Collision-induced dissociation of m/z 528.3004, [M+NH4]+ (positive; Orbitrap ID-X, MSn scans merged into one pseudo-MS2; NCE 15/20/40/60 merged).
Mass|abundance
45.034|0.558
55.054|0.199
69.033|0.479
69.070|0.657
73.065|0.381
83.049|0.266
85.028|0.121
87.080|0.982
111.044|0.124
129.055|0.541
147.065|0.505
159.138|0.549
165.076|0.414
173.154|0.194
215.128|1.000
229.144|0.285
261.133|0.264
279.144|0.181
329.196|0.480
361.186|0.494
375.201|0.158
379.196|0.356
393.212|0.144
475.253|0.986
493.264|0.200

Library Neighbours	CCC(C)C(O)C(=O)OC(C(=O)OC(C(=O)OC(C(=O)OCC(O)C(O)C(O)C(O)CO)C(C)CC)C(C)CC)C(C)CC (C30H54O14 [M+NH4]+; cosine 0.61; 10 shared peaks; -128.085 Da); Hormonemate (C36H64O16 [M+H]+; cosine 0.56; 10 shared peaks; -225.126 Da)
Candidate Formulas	C36H34N2O (-1.1 ppm), C21H44ClN6O2PS (-1.3 ppm), C23H42O12 (-2.1 ppm), C26H35FN8S (-4.6 ppm); 111 CHNOPSFCl formulas within 5 ppm
Formula	C23H42O12
Rdbe	3
Smiles	CCC(C)C(O)C(=O)OC(C(=O)OC(C(=O)OCC(O)C(O)C(O)C(O)CO)C(C)CC)C(C)C
